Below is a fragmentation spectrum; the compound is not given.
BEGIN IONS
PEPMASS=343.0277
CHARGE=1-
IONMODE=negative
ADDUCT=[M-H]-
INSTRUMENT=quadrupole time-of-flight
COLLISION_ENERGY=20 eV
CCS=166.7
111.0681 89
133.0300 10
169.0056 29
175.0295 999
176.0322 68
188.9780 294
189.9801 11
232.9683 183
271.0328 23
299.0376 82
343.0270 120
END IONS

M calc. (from [M-H]-): 343.0277 + 1.0073 = 344.0350 Da
A 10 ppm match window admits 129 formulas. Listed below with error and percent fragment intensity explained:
C12H13ClN4O4S +1.1 ppm, 100%
C11H11ClFN6O2P -1.1 ppm, 100%
C11H13N4O5PS +1.6 ppm, 100%
C9H15F2N4O2PS2 +2.2 ppm, 100%
C9H14ClFN4O5S -2.2 ppm, 99%
While C12H13ClN4O4S and C11H13N4O5PS explain an equal share of the peaks, the assignment goes to C12H13ClN4O4S (+1.1 ppm, RDBE 8).
Interpreting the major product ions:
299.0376 C11H12ClN4O2S-, loss of carbon dioxide (CO2)
232.9683 C8H6ClO4S-, loss of C4H6N4
188.9780 C7H6ClO2S-, loss of C5H6N4O2
175.0295 C4H7N4O2S-, loss of C8H5ClO2
111.0681 C4H7N4-, loss of C8H5ClO4S
So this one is 5-chloro-3-[(1,5-dimethyl-1H-1,2,3-triazol-4-yl)sulfamoyl]-2-methylbenzoic acid, C12H13ClN4O4S, with SMILES Cc1c(C(=O)O)cc(Cl)cc1S(=O)(=O)Nc1nnn(C)c1C.
